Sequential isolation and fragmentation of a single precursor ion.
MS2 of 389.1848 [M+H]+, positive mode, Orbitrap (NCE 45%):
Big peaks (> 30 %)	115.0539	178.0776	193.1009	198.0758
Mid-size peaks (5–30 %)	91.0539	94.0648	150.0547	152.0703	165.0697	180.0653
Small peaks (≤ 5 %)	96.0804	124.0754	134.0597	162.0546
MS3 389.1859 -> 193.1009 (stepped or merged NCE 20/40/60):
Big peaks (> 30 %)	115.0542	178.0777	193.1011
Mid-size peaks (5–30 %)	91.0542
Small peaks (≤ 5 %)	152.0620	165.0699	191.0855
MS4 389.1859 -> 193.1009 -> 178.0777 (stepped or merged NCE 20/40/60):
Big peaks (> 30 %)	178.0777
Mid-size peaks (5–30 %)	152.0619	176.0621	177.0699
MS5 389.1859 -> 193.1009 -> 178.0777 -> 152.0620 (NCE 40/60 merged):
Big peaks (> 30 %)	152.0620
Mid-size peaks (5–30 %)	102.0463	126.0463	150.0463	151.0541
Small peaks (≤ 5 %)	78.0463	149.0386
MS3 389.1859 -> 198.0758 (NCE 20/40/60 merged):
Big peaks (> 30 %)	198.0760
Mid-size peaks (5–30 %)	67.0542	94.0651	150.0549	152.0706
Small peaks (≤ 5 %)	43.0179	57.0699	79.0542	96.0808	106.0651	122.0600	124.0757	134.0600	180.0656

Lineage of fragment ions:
C24H25N2O3+ -(C9H12N2O3)-> C15H13+ -(CH3)-> C14H10+ -(C2H2)-> C12H8+
Formula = C24H24N2O3
Smiles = O=C(c1coc(C2CCOCC2)n1)N1Cc2ccccc2C(c2ccccc2)C1
